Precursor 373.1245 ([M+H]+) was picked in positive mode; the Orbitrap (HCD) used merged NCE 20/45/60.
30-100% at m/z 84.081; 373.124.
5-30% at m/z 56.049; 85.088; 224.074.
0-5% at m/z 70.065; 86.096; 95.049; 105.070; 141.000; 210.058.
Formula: C16H24N2O4S2
Rdbe: 6
Groups: sulfonamide; benzene ring; piperidine
Smiles: O=S(=O)(c1cccc(S(=O)(=O)N2CCCCC2)c1)N1CCCCC1
